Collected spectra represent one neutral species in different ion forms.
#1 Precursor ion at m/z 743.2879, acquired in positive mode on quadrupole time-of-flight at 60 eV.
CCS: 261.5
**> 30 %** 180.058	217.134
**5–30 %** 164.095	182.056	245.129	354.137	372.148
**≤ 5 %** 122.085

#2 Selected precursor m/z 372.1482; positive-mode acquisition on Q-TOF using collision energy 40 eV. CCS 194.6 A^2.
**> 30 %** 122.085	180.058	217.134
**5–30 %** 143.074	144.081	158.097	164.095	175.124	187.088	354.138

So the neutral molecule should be 371.1403 from 743.2879 as [2M+H]+, 371.1409 from 372.1482 as [M+H]+.
Question: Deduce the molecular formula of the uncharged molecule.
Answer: C20H22ClN3O2
Question: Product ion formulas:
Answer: from the [2M+H]+ precursor, 372.148 C20H23ClN3O2+, 354.137 C20H21ClN3O+, 245.129 C14H17N2O2+, 217.134 C13H17N2O+, 180.058 C10H11ClN+
Question: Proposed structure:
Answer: CC(=O)Nc1ccc(NC2CCCN(c3ccccc3Cl)C2=O)cc1C
Question: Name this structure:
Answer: N-(4-{[1-(2-chlorophenyl)-2-oxopiperidin-3-yl]amino}-2-methylphenyl)acetamide
